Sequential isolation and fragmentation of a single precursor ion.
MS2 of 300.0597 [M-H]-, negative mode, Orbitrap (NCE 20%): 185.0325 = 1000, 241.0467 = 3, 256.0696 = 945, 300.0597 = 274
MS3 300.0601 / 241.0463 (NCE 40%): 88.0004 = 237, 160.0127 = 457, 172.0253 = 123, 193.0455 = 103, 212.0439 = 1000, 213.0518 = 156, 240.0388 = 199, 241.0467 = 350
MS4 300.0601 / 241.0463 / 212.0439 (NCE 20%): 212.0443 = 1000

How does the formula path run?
C12H9F3N3O3-, minus C2H3O2 gives C10H6F3N3O-, minus CHO gives C9H5F3N3-
{"formula": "C12H10F3N3O3", "smiles": "c1c(C(F)(F)F)nc2cc(C(=O)NC(C)C(=O)O)ccn12"}
